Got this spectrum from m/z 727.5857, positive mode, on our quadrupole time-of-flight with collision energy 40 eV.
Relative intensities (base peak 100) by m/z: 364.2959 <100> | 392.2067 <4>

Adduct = [2M+H]+
Formula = C21H37N3O2
Fragments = 364.2959 C21H38N3O2+
Smiles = CC1CN(C(=O)CC2CCCCC2)CC1CNCC(=O)NCC1CCC1
